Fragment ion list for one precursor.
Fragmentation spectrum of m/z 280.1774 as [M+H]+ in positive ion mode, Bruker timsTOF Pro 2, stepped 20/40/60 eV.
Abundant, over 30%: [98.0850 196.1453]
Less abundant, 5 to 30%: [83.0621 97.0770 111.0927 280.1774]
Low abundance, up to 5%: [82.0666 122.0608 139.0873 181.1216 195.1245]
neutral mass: 279.1695
formula: C13H21N5O2
rdbe: 6
groups: amide, tertiary amine, piperazine
smiles: c1(C)nnc(CN2CCN(CC(=O)NCC=C)CC2)o1
